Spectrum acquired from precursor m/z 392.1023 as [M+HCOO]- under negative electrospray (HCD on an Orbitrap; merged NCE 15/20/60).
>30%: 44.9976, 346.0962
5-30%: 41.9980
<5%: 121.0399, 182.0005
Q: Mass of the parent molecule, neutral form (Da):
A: 347.1037
Q: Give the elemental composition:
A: C17H18ClN3O3
Q: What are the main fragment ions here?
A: 346.0962 C17H17ClN3O3-; 182.0005 C8H5ClNO2-; 41.9980 CNO-
Q: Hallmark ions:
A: 41.9980 = cyanate
Q: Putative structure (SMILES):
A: CCOc1ccc(C(=O)NCCNC(=O)c2ccccn2)cc1Cl
Q: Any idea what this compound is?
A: N-{2-[(3-chloro-4-ethoxybenzoyl)amino]ethyl}-2-pyridinecarboxamide
